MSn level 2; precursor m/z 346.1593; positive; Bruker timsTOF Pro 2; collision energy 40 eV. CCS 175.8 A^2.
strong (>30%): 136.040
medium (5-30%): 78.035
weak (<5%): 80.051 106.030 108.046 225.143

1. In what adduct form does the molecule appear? [M+H]+
2. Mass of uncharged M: 345.1511
3. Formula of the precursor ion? C18H24N3O2S+
4. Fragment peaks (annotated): 136.040 C7H6NO2+, 80.051 C5H6N+, 78.035 C5H4N+
5. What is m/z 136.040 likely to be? C7H6NO2+
6. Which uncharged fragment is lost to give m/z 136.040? C11H18N2S
7. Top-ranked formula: C18H23N3O2S
8. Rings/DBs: 9
9. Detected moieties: amide, methoxy, pyridine, piperidine, thiazole
10. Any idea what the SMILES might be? c1(C2CCN(C(=O)c3cccnc3OC)CC2)nc(C(C)C)cs1
11. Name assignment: 2-methoxy-3-{4-[4-(propan-2-yl)-1,3-thiazol-2-yl]piperidine-1-carbonyl}pyridine
